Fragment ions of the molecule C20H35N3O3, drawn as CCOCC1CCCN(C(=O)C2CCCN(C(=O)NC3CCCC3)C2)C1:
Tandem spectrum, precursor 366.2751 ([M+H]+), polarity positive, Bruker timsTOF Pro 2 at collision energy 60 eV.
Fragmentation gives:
84.0813  1000 <C5H10N+>
96.0811  376 <C6H10N+>
98.0968  890 <C6H12N+>
116.0709  190
124.0759  231 <C7H10NO+>
126.0919  203 <C7H12NO+>
142.0865  163 <C7H12NO2+>
144.1386  485 <C8H18NO+>
Ion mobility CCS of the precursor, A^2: 197.0
